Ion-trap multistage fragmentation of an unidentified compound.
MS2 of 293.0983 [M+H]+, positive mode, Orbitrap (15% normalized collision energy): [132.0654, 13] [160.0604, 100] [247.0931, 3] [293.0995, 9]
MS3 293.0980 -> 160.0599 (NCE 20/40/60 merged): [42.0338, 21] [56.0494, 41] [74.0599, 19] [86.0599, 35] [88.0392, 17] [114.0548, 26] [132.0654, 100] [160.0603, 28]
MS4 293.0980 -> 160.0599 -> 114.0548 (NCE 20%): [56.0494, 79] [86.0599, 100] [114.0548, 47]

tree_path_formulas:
C10H17N2O8+ -(C4H7NO4)-> C6H10NO4+ -(CH2O2)-> C5H8NO2+
FORMULA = C10H16N2O8
SMILES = O=C(O)CN(CCN(CC(=O)O)CC(=O)O)CC(=O)O
NAME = EDTA
